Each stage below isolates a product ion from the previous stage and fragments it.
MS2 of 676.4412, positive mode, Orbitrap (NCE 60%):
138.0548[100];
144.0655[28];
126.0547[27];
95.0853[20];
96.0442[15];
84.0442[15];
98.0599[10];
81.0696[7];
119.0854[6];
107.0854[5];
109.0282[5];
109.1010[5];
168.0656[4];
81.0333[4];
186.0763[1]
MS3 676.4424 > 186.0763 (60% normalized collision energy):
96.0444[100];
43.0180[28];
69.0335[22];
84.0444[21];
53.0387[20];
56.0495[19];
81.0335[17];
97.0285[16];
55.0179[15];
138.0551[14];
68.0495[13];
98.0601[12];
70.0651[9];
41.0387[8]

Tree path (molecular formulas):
C38H62NO9+ -(C30H50O5)-> C8H12NO4+
State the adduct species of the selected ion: [M+H]+. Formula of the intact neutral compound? C38H61NO9. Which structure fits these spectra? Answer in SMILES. CC(=O)NC1C(OC2CCC3(C)C(CCC4(C)C3CC=C3C5CC(C)(C)CCC5(C(=O)O)C(O)CC34C)C2(C)C)OC(CO)C(O)C1O. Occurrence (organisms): Tetrapleura tetraptera.
